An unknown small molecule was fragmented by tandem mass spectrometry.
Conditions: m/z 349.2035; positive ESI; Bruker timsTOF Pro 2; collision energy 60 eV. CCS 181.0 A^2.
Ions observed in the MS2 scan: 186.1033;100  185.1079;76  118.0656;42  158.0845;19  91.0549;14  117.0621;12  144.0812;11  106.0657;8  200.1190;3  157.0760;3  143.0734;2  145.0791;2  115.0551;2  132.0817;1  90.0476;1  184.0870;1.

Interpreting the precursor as [M+H]+ gives M = 349.2035 - 1.0073, i.e. 348.1962 Da.
Taking C21H24N4O from the 32 candidates at 10 ppm (+3.5 ppm error, RDBE 12).
Main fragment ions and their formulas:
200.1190 C12H14N3+, loss of C9H11NO
186.1033 C11H12N3+, loss of C10H13NO
185.1079 C12H13N2+, loss of C9H12N2O
158.0845 C10H10N2+, loss of C11H15N2O
118.0656 C8H8N+, loss of C13H17N3O
106.0657 C7H8N+, loss of C14H17N3O
91.0549 C7H7+, loss of C14H18N4O; benzyl/tropylium
The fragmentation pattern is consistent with CC(=O)Nc1ccc(CNC(C)c2ccc(-n3ccnc3C)cc2)cc1, formula C21H24N4O.
